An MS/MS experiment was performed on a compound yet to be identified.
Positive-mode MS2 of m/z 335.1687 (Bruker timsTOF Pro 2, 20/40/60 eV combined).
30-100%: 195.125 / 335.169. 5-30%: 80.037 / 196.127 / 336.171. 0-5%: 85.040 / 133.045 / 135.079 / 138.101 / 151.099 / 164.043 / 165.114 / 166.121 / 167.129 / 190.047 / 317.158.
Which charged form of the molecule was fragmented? [M+H]+. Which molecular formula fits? C17H20F2N4O. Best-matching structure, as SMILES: CCc1nnc(N2CC(O)CC2c2cc(F)ccc2F)nc1CC.
